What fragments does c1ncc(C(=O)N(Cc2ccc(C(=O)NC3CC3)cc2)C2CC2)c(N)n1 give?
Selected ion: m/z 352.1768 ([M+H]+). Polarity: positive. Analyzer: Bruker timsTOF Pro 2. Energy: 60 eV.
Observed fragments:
145.090:100[C10H11N+] 144.082:20[C10H10N+] 131.074:30[C9H9N+] 130.067:31[C9H8N+] 129.070:33[C10H9+] 128.063:64[C10H8+] 127.055:25[C10H7+] 122.036:39[C5H4N3O+] 119.086:6 118.065:7[C8H8N+] 118.042:37 117.071:12 117.058:11[C8H7N+] 116.050:10[C8H6N+] 105.072:6 95.025:6 94.041:18[C4H4N3+] 91.054:20[C7H7+] 90.047:47[C7H6+] 89.039:17[C7H5+]
Collision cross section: 180.4
